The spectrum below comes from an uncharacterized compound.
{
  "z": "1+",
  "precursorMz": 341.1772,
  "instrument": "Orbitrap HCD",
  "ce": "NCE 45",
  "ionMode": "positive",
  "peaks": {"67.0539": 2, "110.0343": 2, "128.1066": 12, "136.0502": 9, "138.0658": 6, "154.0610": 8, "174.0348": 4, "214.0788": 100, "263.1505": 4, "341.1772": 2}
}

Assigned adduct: [M+H]+. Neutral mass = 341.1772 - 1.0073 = 340.1699 Da.
Got 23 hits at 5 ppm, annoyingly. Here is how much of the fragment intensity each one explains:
C19H21FN4O 0.0 ppm, 92%
C10H24N6O7 -2.1 ppm, 81%
C16H22F2N4O2 -3.4 ppm, 97%
C11H28N6O2S2 -4.7 ppm, 81%
m/z 154.0610 unexplained by C19H21FN4O; explained by C16H22F2N4O2 as C6H8N3O2+.
Looks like C16H22F2N4O2 is the answer: fragments fit, -3.4 ppm, RDBE 7.
Identify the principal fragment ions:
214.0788 C9H10F2N3O+, loss of C7H13NO
154.0610 C6H8N3O2+, loss of C10H15F2N
138.0658 C6H8N3O+, loss of C10H15F2NO
136.0502 C6H6N3O+, loss of C10H17F2NO
128.1066 C7H14NO+, loss of C9H9F2N3O
Which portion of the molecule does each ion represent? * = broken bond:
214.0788 *C(=O)c1cnn2c1NC(C)CC2C(F)F
128.1066 *N1CCOC2CCCC21
Annotation: CC1CC(C(F)F)n2ncc(C(=O)N3CCOC4CCCC43)c2N1, C16H22F2N4O2
